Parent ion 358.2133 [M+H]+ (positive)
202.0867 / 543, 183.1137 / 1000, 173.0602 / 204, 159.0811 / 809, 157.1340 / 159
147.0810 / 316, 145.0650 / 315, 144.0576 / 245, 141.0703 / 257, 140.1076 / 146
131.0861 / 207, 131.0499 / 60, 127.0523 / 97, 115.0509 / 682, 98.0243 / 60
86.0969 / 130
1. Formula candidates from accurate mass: C20H27N3O3 (+2.2 ppm), C16H33ClFNO4 (-6.1 ppm), C17H28F5NO (-8.6 ppm); 41 CHNOPSFCl formulas within 10 ppm
2. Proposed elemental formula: C20H27N3O3
3. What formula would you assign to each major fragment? 202.0867 C12H12NO2+; 183.1137 C9H15N2O2+; 159.0811 C11H11O+; 147.0810 C10H11O+; 145.0650 C10H9O+; 141.0703 C11H9+; 131.0861 C10H11+; 115.0509 C4H7N2O2+
4. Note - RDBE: 9
5. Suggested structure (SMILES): Oc1ccc(C2=CCN(C(=O)NCCC(=O)NC3CCCC3)CC2)cc1
6. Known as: N-cyclopentyl-3-{[4-(4-hydroxyphenyl)-1,2,3,6-tetrahydropyridine-1-carbonyl]amino}propanamide
7. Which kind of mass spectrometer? Bruker timsTOF Pro 2
8. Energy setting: 40 eV
9. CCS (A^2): 201.2
